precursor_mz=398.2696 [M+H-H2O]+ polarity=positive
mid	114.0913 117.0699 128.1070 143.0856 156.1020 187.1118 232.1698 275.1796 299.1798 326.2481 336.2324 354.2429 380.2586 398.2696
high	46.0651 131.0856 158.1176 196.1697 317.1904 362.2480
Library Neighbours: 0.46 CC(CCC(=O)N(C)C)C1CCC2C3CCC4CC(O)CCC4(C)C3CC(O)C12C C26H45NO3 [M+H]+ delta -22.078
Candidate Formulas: C22H38FNO5 (-1.2 ppm), C25H37NO4 (+1.5 ppm), C15H38FN7O3S (-2.9 ppm); 18 CHNOPSFCl formulas within 5 ppm
Formula: C25H37NO4
Precursor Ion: C25H36NO3+
Fragments: 362.2480 C25H32NO+; 336.2324 C23H30NO+; 317.1904 C23H25O+; 232.1698 C15H22NO+; 196.1697 C12H22NO+; 131.0856 C10H11+; 117.0699 C9H9+; 46.0651 C2H8N+
Class: Fatty Acyls / Eicosanoids
Name: Bimatoprost
Smiles: C(=O)(CCCC=CCC1C(O)CC(O)C1C=CC(O)CCc1ccccc1)NCC
Instrument: Orbitrap ID-X
Collision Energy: NCE 15%
